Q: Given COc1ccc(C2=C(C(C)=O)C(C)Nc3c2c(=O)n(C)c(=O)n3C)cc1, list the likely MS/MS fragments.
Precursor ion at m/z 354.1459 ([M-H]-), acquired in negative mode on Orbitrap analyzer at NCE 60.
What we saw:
FAINT [0-5%]: [41.998 [CNO-], 92.026, 246.086 [C12H12N3O3-], 324.097 [C17H14N3O4-]]
MODERATE [5-30%]: [41.003 [C2HO-], 90.034 [C6H4N-], 147.055, 281.082, 296.102 [C16H14N3O3-]]
INTENSE [30-100%]: [189.053 [C9H7N3O2-], 204.076 [C10H10N3O2-]]
